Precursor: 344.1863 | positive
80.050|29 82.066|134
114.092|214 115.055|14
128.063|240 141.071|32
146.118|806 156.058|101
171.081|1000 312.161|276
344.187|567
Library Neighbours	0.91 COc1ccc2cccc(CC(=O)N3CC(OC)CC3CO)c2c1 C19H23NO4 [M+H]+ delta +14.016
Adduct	[M+H]+
Neutral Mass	343.1784
Candidate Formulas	C20H25NO4 (+1.9 ppm), C10H23F2N7O4 (+3.1 ppm), C12H29N3O6S (+3.8 ppm); 37 CHNOPSFCl formulas within 10 ppm
Formula	C20H25NO4
Fragments	312.161 C19H22NO3+, 171.081 C12H11O+, 146.118 C7H16NO2+
Rdbe	9
Groups	amide; methoxy; benzene ring; pyrrolidine
Smiles	COCC1CC(OC)CN1C(=O)Cc1cccc2ccc(OC)cc12
Instrument	Bruker timsTOF Pro 2
Collision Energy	20/40/60 eV combined
Ccs	178.3
